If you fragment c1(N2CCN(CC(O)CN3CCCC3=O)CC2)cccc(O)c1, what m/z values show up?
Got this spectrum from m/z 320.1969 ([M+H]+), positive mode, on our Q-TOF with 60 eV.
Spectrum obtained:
strong (>30%): 98.0603 [C5H8NO+] 70.0655 [C4H8N+]
medium (5-30%): 123.0242 120.0451 [C7H6NO+] 142.0868 [C7H12NO2+] 96.0813 [C6H10N+] 69.0336 [C4H5O+] 148.0757 [C9H10NO+] 86.0607 [C4H8NO+] 166.0669 82.0652 [C5H8N+] 93.0332 [C6H5O+] 124.0756 [C7H10NO+] 176.0945 [C10H12N2O+] 68.0496 [C4H6N+] 136.0759 [C8H10NO+] 175.0876 [C10H11N2O+]
weak (<5%): 147.0684 [C9H9NO+] 94.0652 [C6H8N+] 73.0521 [C3H7NO+]
CCS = 179.7
